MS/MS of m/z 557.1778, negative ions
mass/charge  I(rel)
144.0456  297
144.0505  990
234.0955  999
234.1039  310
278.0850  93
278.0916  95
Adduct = [2M-H]-
Formula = C14H17NO3S
Smiles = C1CSCCC1C(=O)NCc1ccc(C(=O)O)cc1
Instrument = Bruker timsTOF Pro 2
Collision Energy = 60 eV
Ccs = 240.0
